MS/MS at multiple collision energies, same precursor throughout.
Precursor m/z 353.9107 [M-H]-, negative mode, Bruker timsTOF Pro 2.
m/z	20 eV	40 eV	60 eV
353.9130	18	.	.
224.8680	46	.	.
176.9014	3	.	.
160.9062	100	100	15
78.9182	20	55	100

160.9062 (C4H2BrS-) is most intense at low collision energy but is overtaken by 78.9182 (Br-) at high collision energy.
FRAGMENTS: 224.8680 C4H2BrO2S2-; 160.9062 C4H2BrS-; 78.9182 Br-
FORMULA: C9H10BrNO5S2
SMILES: O=C(O)C1COCCN1S(=O)(=O)c1sccc1Br
NAME: 4-[(3-bromothiophen-2-yl)sulfonyl]morpholine-3-carboxylic acid
